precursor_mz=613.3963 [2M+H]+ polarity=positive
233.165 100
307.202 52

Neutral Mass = 306.1943
Formula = C17H26N2O3
Precursor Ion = C34H53N4O6+
Groups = ester; amide; aniline nitrogen; benzene ring
Smiles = CCOC(=O)C(C)Nc1ccc(C)c(NC(=O)C(C)(C)C)c1
Name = ethyl 2-{[3-(2,2-dimethylpropanamido)-4-methylphenyl]amino}propanoate
Instrument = Bruker timsTOF Pro 2
Collision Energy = 40 eV
Ccs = 243.0
